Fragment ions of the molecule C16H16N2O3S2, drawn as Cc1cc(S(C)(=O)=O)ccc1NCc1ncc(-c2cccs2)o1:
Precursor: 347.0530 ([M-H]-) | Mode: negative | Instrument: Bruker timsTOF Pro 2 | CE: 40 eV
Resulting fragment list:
[66.000, 100]
[150.003, 51]
[82.996, 29]
[107.991, 7]
Collision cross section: 187.8
